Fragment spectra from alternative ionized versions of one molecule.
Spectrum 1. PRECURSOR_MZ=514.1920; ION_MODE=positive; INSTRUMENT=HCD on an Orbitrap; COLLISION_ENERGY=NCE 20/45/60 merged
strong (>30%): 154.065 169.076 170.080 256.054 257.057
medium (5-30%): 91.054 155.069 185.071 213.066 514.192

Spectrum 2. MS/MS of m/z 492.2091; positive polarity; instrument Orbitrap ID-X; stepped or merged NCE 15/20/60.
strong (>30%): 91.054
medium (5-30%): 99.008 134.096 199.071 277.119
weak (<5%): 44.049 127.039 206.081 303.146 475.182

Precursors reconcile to 491.2028 from 514.1920 as [M+Na]+; 491.2018 from 492.2091 as [M+H]+.
Question: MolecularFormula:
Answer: C22H29N5O8
Question: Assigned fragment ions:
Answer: from the [M+Na]+ precursor, 213.066 C12H9N2O2+; 185.071 C11H9N2O+; 91.054 C7H7+
Question: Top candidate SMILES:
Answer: CCOC(=O)C=CC(=O)N(CC(N)=O)NC(=O)C(C)NC(=O)C(C)NC(=O)OCc1ccccc1
